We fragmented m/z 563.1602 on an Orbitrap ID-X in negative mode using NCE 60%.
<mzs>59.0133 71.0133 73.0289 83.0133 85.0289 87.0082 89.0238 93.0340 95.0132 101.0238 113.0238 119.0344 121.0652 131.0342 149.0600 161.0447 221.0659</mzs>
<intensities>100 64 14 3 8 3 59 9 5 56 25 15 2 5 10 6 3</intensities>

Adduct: [M+HCOO]-
Candidate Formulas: C14H33F2N4O10PS (-0.6 ppm), C22H30O14 (-3.0 ppm), C13H32F2N6O9S2 (-3.9 ppm); 250 CHNOPSFCl formulas within 5 ppm
Formula: C22H30O14
Fragments: 149.0600 C9H9O2-, 119.0344 C4H7O4-, 113.0238 C5H5O3-, 101.0238 C4H5O3-, 89.0238 C3H5O3-, 73.0289 C3H5O2-, 71.0133 C3H3O2-, 59.0133 C2H3O2-
Diagnostic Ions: 113.0238 = hexuronic-acid or hexose ring fragment; 59.0133 = acetate or sugar cross-ring ion
Class: Organooxygen compounds
Np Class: Terpenoids > Monoterpenoids
Groups: lactone; alcohol; glycoside
Smiles: C=CC1C2=CCOC(=O)C2=COC1OC1OC(COC2OC(CO)C(O)C(O)C2O)C(O)C(O)C1O
Name: 6'-O-beta-D-Glucosylgentiopicroside
